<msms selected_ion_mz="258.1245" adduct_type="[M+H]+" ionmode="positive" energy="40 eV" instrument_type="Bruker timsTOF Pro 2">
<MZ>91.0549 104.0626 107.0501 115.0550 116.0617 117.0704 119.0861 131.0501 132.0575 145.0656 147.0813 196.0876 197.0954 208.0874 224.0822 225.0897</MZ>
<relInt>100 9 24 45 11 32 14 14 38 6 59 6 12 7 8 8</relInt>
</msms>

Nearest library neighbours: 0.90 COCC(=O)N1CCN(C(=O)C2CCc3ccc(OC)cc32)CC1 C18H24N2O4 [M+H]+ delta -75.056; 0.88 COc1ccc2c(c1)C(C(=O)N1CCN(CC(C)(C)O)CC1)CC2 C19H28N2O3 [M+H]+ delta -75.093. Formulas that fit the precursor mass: C14H15N3O2 (+3.1 ppm), C12H20NO3P (-3.3 ppm), C9H21FNO4P (-7.8 ppm); 16 CHNOPSFCl formulas within 10 ppm. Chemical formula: C14H15N3O2. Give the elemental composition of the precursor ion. C14H16N3O2+. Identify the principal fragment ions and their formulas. 147.0813 C10H11O+; 132.0575 C7H6N3+; 131.0501 C9H7O+; 119.0861 C9H11+; 117.0704 C9H9+; 115.0550 C9H7+; 107.0501 C7H7O+; 91.0549 C7H7+. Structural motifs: amide; methoxy; benzene ring; pyrazole. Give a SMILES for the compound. COc1cccc(C2(C(=O)Nc3cc[nH]n3)CC2)c1.
